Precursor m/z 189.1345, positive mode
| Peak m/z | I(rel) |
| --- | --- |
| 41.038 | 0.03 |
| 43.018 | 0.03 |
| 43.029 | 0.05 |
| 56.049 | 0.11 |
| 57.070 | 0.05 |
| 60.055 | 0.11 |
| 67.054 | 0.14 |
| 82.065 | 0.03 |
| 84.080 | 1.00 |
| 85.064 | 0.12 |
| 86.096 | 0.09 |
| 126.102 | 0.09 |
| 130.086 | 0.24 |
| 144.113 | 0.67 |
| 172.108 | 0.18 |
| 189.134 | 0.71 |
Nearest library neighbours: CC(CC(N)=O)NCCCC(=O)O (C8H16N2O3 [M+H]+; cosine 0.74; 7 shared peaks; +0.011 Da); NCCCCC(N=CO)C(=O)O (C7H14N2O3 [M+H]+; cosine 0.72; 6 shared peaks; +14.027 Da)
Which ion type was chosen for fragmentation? [M+H]+
Provide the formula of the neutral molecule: C7H16N4O2
Main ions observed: 144.113 C6H14N3O+, 130.086 C6H12NO2+, 84.080 C5H10N+
Is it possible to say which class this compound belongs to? Amino acids, peptides, and analogues
NP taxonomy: Amino acids and Peptides / Small peptides
Predicted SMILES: NC(N)=NCCCCC(N)C(=O)O
Name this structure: L-Homoarginine
Identify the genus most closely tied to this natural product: Lathyrus
MS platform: Orbitrap ID-X
CE: merged NCE 20/30/60
